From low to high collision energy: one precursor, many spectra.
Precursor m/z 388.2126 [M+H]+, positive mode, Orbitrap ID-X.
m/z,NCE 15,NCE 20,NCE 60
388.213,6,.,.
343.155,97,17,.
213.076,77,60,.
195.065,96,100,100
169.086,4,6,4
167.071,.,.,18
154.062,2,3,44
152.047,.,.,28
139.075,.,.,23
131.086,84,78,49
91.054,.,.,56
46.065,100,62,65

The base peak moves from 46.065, C2H8N+, at the lowest energy to 195.065, C10H11O4+, at the highest.
{"fragments": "343.155 C20H23O5+; 213.076 C10H13O5+; 195.065 C10H11O4+; 167.071 C9H11O3+; 154.062 C8H10O3+; 152.047 C8H8O3+; 139.075 C8H11O2+; 131.086 C10H11+", "formula": "C22H29NO5", "class": "Benzene and substituted derivatives / Benzoic acids and derivatives", "smiles": "CCC(COC(=O)c1cc(OC)c(OC)c(OC)c1)(c1ccccc1)N(C)C"}
